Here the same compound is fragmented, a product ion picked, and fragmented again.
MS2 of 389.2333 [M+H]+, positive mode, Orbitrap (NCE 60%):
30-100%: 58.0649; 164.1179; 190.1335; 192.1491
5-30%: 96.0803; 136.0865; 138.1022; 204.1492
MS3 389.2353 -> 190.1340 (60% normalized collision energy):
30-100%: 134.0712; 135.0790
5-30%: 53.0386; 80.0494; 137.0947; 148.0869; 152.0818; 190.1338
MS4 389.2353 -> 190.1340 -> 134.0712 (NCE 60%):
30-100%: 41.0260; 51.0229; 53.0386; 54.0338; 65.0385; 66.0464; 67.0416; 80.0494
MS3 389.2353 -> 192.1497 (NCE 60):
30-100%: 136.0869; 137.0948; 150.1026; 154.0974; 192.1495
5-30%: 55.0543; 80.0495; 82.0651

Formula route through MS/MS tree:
C21H30FN4O2+ -(C10H14FNO2)-> C11H16N3+ -(C4H8)-> C7H8N3+
C21H30FN4O2+ -(C10H12FNO2)-> C11H18N3+
- Formula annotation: C21H29FN4O2
- Propose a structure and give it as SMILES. OC(COc1ccccc1F)CN1CCCC(c2nnc3n2CCCCC3)C1
